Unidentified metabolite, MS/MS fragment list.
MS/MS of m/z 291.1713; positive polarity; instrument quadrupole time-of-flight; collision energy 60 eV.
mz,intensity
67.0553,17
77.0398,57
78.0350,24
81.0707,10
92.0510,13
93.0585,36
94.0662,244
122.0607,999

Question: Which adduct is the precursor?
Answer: [M+H]+
Question: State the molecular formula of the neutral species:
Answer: C16H22N2O3
Question: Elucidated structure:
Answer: Cc1ccc(C(=O)N2C(C(=O)O)CC3CCCCC32)n1C
